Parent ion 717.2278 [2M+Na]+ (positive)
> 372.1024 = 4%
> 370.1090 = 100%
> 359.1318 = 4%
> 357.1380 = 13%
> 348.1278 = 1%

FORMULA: C18H21NO4S
FRAGMENTS: 370.1090 C18H21NNaO4S+
INSTRUMENT: Bruker timsTOF Pro 2
COLLISION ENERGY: 20 eV
CCS: 258.0
